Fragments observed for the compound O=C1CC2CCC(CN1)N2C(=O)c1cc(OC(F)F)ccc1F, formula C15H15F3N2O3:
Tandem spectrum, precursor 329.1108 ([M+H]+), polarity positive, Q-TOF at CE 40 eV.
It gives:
big peaks, >30% at m/z 189.0162.
mid-size peaks, 5-30% at m/z 77.0383 79.0541 82.0650 139.0192 206.0423.
small peaks, <5% at m/z 202.0476 287.1000.
Ion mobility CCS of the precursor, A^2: 169.8
